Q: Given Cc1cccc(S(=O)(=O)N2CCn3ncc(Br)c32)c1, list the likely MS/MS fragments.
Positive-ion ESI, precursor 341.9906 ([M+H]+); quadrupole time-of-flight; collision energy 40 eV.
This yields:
81.0456,4 [C4H5N2+] 91.0557,3 [C7H7+] 107.0483,5 108.0563,4 [C5H6N3+] 132.9534,2 158.9553,3 [C4H4BrN2+] 159.9639,33 [C4H5BrN2+] 185.9669,100 [C5H5BrN3+] 186.9744,42
Ion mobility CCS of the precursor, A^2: 165.2
